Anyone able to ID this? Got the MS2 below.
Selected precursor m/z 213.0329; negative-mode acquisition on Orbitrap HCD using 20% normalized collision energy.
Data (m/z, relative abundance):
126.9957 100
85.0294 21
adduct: [M-H]-
neutral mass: 214.0397
precursor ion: C10H10ClO3-
formula: C10H11ClO3
rdbe: 5
class: Phenoxyacetic acid derivatives
name: clofibric acid
smiles: CC(C)(Oc1ccc(Cl)cc1)C(=O)O
